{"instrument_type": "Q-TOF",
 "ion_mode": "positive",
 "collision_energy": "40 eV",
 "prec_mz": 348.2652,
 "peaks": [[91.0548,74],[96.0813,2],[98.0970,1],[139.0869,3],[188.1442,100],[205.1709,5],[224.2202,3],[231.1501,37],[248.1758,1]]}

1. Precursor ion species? [M+H]+
2. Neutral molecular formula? C20H33N3O2
3. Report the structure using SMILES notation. C1(CNC(=O)NC(C)(CO)C(C)C)CCN(Cc2ccccc2)CC1
